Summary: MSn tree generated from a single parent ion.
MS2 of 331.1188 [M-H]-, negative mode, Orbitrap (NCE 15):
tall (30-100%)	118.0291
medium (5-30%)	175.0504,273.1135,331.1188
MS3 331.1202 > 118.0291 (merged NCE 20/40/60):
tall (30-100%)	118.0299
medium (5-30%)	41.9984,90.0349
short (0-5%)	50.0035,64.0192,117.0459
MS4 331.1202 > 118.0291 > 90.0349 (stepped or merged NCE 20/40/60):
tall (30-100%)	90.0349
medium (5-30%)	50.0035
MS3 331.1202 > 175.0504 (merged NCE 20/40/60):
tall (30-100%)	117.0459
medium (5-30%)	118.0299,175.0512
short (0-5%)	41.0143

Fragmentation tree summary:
C19H15N4O2- -(C12H11N3O)-> C7H4NO- -(CO)-> C6H4N-
C19H15N4O2- -(C10H8N2)-> C9H7N2O2-
Proposed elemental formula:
C19H16N4O2
Structure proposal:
Cn1cc(C=NNC(=O)COc2ccccc2C#N)c2ccccc21
